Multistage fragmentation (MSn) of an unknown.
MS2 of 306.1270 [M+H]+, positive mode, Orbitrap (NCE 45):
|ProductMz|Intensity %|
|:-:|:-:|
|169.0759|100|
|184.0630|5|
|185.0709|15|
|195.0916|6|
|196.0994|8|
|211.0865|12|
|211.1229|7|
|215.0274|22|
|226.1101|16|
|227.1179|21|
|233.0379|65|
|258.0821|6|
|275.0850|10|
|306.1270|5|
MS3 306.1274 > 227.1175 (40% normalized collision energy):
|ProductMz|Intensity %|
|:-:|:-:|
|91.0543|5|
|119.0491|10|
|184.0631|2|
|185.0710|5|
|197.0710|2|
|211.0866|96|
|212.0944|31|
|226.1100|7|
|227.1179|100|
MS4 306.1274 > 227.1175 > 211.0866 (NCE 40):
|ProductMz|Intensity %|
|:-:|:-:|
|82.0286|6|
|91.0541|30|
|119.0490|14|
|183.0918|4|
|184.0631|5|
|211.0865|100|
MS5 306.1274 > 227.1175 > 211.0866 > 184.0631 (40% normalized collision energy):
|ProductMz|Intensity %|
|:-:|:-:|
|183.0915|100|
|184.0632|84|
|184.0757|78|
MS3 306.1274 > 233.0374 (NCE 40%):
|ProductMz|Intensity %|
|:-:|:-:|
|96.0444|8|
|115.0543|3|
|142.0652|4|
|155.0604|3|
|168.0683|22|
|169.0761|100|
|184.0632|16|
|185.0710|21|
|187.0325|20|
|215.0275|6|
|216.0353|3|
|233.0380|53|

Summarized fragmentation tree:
C15H20N3O2S+ -(C4H11N)-> C11H9N2O2S+
{"formula": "C15H19N3O2S", "smiles": "CNS(=O)(=O)c1cccnc1Nc1cccc(C(C)C)c1"}
